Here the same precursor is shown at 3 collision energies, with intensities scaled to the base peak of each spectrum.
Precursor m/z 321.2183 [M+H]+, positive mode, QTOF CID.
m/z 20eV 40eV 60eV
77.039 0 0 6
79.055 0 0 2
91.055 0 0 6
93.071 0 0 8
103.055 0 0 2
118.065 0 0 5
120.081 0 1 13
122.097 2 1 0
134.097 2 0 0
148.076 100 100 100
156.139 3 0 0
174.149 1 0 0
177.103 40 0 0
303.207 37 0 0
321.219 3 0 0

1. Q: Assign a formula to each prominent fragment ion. 303.207 C18H27N2O2+, 177.103 C10H13N2O+, 148.076 C9H10NO+, 120.081 C8H10N+
2. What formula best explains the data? C18H28N2O3
3. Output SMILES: CC(C)(CNC(=O)c1cc2c([nH]1)CCCC2)C1(O)CCOCC1
